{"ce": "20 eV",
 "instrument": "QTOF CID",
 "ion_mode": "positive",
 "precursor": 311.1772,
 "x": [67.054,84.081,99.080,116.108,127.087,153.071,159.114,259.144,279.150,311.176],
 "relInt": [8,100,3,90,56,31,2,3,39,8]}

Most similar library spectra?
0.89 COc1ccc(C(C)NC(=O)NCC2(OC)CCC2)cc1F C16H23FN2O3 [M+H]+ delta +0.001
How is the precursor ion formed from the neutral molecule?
[M+H]+
Anyone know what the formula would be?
C16H23FN2O3
How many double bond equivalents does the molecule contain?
6
Chemical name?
1-[1-(4-fluoro-3-methoxyphenyl)ethyl]-3-[(1-methoxycyclobutyl)methyl]urea
Suggested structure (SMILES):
COc1cc(C(C)NC(=O)NCC2(OC)CCC2)ccc1F
